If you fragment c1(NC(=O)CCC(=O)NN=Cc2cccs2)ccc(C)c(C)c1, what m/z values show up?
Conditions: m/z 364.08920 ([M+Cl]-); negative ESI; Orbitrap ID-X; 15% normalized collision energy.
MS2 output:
125.01716	71
202.08643	100
328.11145	99
